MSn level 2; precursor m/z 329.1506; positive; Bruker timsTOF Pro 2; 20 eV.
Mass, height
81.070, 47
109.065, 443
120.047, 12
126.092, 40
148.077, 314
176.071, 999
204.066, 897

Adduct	[M+H]+
Formula	C18H20N2O4
Fragments	204.066 C11H10NO3+, 176.071 C10H10NO2+, 148.077 C9H10NO+, 126.092 C7H12NO+, 109.065 C7H9O+, 81.070 C6H9+
Smiles	CC(Cc1ccco1)NC(=O)CN1C(=O)C(C)Oc2ccccc21
